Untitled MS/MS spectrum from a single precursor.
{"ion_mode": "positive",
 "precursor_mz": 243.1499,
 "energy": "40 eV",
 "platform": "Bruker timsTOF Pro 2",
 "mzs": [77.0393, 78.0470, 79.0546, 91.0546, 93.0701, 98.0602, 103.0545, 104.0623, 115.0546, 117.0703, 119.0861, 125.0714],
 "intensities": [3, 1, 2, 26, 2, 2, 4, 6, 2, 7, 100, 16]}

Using [M+H]+, the arithmetic 243.1499 - 1.0073 gives 242.1426 Da for M.
Only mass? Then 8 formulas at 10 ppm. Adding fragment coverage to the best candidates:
C7H20ClFN6 +1.7 ppm, 58%
C12H19FN2O2 -1.8 ppm, 92%
C15H18N2O +2.9 ppm, 100%
C13H23O2P -3.9 ppm, 82%
C8H15FN8 +9.3 ppm, 90%
Taking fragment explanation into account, C15H18N2O ranks highest (+2.9 ppm; RDBE 8).
The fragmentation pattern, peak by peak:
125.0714 C6H9N2O+, loss of C9H10
119.0861 C9H11+, loss of C6H8N2O
117.0703 C9H9+, loss of C6H10N2O
104.0623 C8H8+, loss of C7H11N2O
91.0546 C7H7+, loss of C8H12N2O; benzyl/tropylium
In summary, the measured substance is Cc1ccc(Cn2cnc(C)c(C)c2=O)cc1C, of composition C15H18N2O.
